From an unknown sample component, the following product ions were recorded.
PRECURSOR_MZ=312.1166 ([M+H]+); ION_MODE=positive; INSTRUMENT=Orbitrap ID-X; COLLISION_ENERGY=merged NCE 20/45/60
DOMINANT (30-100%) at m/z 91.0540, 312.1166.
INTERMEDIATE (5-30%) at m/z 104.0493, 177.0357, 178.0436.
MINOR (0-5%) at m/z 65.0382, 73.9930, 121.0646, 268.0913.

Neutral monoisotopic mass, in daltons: 311.1092
Ion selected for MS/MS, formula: C17H18N3OS+
Which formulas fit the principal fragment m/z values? 178.0436 C8H8N3S+, 91.0540 C7H7+
How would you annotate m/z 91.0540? C7H7+
Neutral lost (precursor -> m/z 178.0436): C9H10O
Characteristic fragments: 91.0540 = benzyl/tropylium
MolecularFormula: C17H17N3OS
Sum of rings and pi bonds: 11
Which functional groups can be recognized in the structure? alcohol, thioether, benzene ring
Give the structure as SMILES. OCCn1c(SCc2ccccc2)nnc1-c1ccccc1
